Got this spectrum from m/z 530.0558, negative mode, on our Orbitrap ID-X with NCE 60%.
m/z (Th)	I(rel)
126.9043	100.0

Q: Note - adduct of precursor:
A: [M-H]-
Q: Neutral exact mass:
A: 531.0631
Q: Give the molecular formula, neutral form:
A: C21H21F3IN3O2
Q: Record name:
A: Cobimetinib
Q: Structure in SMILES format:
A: O=C(c1ccc(F)c(F)c1Nc1ccc(I)cc1F)N1CC(O)(C2CCCCN2)C1
